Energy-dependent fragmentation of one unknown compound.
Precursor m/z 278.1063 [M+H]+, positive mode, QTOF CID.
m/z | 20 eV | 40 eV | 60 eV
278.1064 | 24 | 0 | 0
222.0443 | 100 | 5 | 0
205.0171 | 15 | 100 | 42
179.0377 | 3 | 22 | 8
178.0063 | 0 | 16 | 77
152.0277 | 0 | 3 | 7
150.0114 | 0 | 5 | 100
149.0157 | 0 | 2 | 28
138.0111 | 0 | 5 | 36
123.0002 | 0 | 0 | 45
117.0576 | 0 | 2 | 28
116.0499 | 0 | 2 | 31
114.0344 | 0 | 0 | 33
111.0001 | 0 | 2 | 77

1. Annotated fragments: 222.0443 C10H9ClN3O+, 205.0171 C10H6ClN2O+, 179.0377 C9H8ClN2+, 111.0001 C6H4Cl+
2. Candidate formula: C14H16ClN3O
3. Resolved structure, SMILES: CC(C)(C)n1cc(C(N)=O)c(-c2ccccc2Cl)n1
